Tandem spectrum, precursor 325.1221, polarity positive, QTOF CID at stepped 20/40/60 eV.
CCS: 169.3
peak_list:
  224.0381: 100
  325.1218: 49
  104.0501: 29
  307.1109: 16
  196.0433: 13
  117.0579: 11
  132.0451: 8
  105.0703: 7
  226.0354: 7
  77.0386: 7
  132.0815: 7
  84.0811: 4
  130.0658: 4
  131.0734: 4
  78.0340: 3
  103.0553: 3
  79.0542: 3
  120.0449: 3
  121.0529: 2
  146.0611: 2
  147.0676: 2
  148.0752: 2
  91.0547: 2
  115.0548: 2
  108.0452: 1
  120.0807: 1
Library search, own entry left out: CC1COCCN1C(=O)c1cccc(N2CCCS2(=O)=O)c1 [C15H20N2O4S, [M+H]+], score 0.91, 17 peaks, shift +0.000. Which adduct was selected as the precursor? [M+H]+. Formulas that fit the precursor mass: C23H16O2 (-0.6 ppm), C15H20N2O4S (+1.4 ppm), C21H15F3 (+6.9 ppm); 59 CHNOPSFCl formulas within 10 ppm. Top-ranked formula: C15H20N2O4S. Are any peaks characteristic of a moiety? 84.0811 = tetrahydropyridinium (piperidine type); 77.0386 = phenyl. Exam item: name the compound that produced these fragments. 2-[3-(3-hydroxypiperidine-1-carbonyl)phenyl]-1lambda6,2-thiazolidine-1,1-dione. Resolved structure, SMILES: O=C(c1cccc(N2CCCS2(=O)=O)c1)N1CCCC(O)C1.
